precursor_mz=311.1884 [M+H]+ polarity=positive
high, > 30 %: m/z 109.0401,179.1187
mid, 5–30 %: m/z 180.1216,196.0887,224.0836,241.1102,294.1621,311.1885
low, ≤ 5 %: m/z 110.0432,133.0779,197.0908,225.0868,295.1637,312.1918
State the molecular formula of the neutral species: C15H23FN4O2. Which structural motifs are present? amide; pyrrolidine; pyrazole. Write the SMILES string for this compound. CCC(CC)n1ncc(C(=O)N2CC(F)CC2C(N)=O)c1C. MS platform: Bruker timsTOF Pro 2. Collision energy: 20 eV. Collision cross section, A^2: 174.0.
